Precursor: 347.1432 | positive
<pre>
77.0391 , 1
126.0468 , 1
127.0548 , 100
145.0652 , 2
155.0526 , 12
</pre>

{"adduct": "[M+H]+", "neutral_mass": "346.1351", "formula": "C18H22N2O3S", "smiles": "CCS(=O)(=O)N1CCC(NC(=O)c2cccc3ccccc23)CC1", "instrument": "Bruker timsTOF Pro 2", "collision_energy": "60 eV", "ccs": "178.9"}
